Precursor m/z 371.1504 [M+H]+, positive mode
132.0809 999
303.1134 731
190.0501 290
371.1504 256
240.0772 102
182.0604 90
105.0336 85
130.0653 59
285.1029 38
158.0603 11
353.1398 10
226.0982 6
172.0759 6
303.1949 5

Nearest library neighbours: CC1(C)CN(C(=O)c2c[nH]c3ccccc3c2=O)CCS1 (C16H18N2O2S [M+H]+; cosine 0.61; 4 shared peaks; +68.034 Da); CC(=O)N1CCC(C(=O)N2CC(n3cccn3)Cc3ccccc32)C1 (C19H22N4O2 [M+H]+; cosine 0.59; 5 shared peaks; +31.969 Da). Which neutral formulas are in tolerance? C22H18N4O2 (+0.4 ppm), C18H23FO7 (+0.9 ppm), C14H28ClN2O5P (+1.9 ppm), C11H21ClF2N8O2 (-3.5 ppm), C16H28F2O3S2 (-4.5 ppm); 45 CHNOPSFCl formulas within 5 ppm. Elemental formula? C22H18N4O2. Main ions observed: 303.1134 C19H15N2O2+, 132.0809 C9H10N+, 130.0653 C9H8N+. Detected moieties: amide, benzene ring, pyrazole. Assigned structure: O=C(c1coc(-c2ccccc2)n1)N1CC(n2cccn2)Cc2ccccc21. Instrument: Orbitrap ID-X. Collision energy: 20% (normalized).
